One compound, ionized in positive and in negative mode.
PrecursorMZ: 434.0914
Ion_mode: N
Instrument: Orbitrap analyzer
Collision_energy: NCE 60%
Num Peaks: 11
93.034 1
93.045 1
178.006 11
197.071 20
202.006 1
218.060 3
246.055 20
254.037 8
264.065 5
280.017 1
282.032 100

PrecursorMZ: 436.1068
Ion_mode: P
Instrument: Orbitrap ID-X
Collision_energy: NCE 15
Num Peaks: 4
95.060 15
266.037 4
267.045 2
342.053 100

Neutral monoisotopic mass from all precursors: 435.0987 from 434.0914 as [M-H]-; 435.0995 from 436.1068 as [M+H]+.
Assigned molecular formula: C23H18ClN3O4
Key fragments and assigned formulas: from the [M+H]+ precursor, 342.053 C18H13ClNO4+, 266.037 C16H9ClNO+, 95.060 C5H7N2+
Compound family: Hydroxyquinolines
Title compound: Mcl1-IN-1
What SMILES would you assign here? O=C(O)COc1ccccc1C(Nc1ccccn1)c1cc(Cl)c2cccnc2c1O
